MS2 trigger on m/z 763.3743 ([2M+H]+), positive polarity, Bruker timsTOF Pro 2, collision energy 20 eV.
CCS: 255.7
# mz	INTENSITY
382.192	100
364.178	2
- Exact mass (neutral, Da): 381.1835
- Composition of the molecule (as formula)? C17H27N5O3S
